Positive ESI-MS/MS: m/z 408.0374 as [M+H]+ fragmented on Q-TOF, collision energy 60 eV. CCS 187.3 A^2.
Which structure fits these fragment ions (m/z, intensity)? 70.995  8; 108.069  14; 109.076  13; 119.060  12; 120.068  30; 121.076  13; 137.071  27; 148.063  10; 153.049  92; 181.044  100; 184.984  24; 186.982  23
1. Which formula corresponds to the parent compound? C17H18BrN3O2S
2. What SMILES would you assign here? Cc1ccc(N(C)C(=O)Cc2csc(N3CCCC3=O)n2)cc1Br
3. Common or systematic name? N-(3-bromo-4-methylphenyl)-N-methyl-2-[2-(2-oxopyrrolidin-1-yl)-1,3-thiazol-4-yl]acetamide
